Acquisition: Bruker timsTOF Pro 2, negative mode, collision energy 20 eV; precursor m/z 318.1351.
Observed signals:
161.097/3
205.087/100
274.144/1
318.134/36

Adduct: [M-H]-
Formula: C17H21NO5
Rdbe: 8
Groups: carboxylic acid, amide, benzene ring, morpholine
Smiles: C1(C(=O)O)COCCN1C(=O)c1cccc(OC2CCCC2)c1
